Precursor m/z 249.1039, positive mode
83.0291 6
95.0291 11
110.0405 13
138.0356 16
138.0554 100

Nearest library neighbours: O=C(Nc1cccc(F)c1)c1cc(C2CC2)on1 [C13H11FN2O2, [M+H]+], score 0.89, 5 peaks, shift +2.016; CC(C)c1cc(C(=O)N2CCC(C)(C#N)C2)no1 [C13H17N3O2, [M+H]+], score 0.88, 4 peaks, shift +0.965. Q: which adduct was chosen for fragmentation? [M+H]+. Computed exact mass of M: 248.0961. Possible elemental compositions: C6H13FN8S (-0.7 ppm), C8H16F4N2S (-1.6 ppm), C13H13FN2O2 (+2.1 ppm), C7H15F3N2O4 (-7.1 ppm); 17 CHNOPSFCl formulas within 10 ppm. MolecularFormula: C13H13FN2O2. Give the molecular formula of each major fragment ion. 138.0554 C7H8NO2+; 138.0356 C7H5FNO+; 110.0405 C6H5FN+; 95.0291 C6H4F+. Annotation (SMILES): CC(C)c1cc(C(=O)Nc2cccc(F)c2)no1. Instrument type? Bruker timsTOF Pro 2. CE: 40 eV. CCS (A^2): 157.3.
